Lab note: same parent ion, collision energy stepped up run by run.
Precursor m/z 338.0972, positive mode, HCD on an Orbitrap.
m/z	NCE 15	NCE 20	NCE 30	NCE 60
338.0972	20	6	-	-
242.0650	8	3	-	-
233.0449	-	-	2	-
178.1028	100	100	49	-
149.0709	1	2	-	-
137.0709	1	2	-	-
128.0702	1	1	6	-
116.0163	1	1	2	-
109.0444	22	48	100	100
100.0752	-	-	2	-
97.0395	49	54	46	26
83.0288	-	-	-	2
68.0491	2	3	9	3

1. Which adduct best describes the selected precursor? [M+H]+
2. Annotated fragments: 109.0444 C7H6F+, 97.0395 C4H5N2O+
3. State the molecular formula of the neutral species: C15H16FN3O3S
4. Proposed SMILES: O=S(=O)(Cc1cccc(F)c1)N1CCC(Oc2cccnn2)C1
